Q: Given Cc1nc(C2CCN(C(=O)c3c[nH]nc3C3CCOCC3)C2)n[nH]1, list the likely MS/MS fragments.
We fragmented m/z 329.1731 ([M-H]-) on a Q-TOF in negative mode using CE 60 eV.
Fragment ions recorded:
           Ion m/z  RelativeIntensity              label
--------------------------------------------------------
          108.0567                100            C5H6N3-
          151.0989                 61           C7H11N4-
          122.0717                 10            C6H8N3-
          149.0821                  6            C7H9N4-
CCS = 193.8
